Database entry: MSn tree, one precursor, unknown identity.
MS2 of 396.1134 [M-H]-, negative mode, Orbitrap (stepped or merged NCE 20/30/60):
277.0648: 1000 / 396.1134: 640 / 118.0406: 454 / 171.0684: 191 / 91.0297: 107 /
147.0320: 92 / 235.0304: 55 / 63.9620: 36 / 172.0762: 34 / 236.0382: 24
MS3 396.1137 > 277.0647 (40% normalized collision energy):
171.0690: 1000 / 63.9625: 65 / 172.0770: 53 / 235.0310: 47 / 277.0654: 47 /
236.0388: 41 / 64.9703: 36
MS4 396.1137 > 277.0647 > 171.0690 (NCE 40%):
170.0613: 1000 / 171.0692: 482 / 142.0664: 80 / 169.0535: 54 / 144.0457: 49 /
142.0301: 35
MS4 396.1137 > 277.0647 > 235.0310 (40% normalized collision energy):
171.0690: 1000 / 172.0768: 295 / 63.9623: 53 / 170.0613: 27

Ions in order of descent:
C19H18N5O3S- -(C6H5N3)-> C13H13N2O3S- -(C2H4NO2S)-> C11H9NO-
C19H18N5O3S- -(C6H5N3)-> C13H13N2O3S- -(C2H4N)-> C11H9NO3S-
Question: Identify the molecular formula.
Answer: C19H19N5O3S
Question: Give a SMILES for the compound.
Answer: CC(NS(=O)(=O)c1cc2c3c(c1)CC(=O)N3CCC2)c1nnc2ccccn12
